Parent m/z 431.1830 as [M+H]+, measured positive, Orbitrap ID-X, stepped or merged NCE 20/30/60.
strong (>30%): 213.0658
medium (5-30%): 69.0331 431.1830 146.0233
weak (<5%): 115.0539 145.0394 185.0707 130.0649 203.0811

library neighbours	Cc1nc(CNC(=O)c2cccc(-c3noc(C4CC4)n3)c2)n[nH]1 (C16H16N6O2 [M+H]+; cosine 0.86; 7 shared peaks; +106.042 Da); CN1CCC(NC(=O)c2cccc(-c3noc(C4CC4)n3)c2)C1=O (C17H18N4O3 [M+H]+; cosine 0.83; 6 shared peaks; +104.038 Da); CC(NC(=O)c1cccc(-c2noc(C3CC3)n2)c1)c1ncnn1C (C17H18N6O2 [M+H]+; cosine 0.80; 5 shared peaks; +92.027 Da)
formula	C23H22N6O3
precursor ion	C23H23N6O3+
fragments	213.0658 C12H9N2O2+, 69.0331 C4H5O+
smiles	O=C(c1ccc(-c2noc(C3CC3)n2)cc1)N1CCCN(c2nc3ncccc3o2)CC1
name	1-[4-(5-CYCLOPROPYL-1,2,4-OXADIAZOL-3-YL)BENZOYL]-4-{[1,3]OXAZOLO[4,5-B]PYRIDIN-2-YL}-1,4-DIAZEPANE
